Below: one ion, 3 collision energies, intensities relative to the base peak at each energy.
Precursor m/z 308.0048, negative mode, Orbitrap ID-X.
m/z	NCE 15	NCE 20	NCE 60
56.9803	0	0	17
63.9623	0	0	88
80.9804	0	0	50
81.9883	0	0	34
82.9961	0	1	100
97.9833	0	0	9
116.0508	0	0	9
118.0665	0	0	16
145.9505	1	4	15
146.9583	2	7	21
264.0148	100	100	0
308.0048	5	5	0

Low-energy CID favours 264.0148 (C12H10NO2S2-), whereas high-energy CID favours 82.9961 (C4H3S-).
Question: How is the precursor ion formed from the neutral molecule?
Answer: [M-H]-
Question: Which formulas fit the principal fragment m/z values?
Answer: 264.0148 C12H10NO2S2-, 146.9583 C4H3O2S2-, 145.9505 C4H2O2S2-, 118.0665 C8H8N-, 82.9961 C4H3S-, 81.9883 C4H2S-, 80.9804 C4HS-, 63.9623 O2S-
Question: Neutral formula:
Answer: C13H11NO4S2
Question: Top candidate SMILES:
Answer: O=C(O)c1cc(S(=O)(=O)N2CCc3ccccc32)cs1
